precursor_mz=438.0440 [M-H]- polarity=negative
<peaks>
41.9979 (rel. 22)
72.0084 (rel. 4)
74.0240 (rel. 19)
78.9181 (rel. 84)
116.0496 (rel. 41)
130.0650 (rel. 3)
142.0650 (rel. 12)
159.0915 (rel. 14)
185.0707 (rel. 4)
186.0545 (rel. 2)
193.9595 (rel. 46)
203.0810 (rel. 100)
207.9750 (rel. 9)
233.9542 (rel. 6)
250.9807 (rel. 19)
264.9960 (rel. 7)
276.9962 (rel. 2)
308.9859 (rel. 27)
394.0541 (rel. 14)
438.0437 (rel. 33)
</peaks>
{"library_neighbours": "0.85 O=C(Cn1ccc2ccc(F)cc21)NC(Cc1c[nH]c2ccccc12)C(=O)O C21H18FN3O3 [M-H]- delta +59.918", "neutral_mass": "439.0532", "formula": "C21H18BrN3O3", "fragments": "308.9859 C12H10BrN2O3-; 203.0810 C11H11N2O2-; 193.9595 C8H5BrN-; 116.0496 C8H6N-; 78.9181 Br-", "class": "Organic acids and derivatives > Carboxylic acids and derivatives", "smiles": "O=C(Cn1ccc2c(Br)cccc21)NC(Cc1c[nH]c2ccccc12)C(=O)O", "instrument": "Orbitrap ID-X", "collision_energy": "merged NCE 20/30/60"}
